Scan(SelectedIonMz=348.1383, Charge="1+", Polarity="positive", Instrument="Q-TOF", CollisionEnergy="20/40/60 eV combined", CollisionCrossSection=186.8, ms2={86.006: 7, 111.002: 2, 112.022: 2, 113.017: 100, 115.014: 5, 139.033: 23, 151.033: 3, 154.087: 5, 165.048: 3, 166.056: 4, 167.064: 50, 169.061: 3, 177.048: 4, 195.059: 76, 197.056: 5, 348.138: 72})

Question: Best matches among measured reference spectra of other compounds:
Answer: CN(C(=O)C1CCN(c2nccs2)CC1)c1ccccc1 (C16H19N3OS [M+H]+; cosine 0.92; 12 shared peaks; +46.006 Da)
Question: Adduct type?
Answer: [M+H]+
Question: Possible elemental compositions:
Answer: C15H15F2N7O (+1.2 ppm), C17H21N3O3S (+1.9 ppm), C16H23ClFNO4 (+3.1 ppm), C11H26ClN3O5S (+8.2 ppm); 71 CHNOPSFCl formulas within 10 ppm
Question: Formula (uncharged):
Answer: C17H21N3O3S
Question: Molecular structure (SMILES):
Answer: COc1cc(NC(=O)C2CCN(c3nccs3)CC2)cc(OC)c1
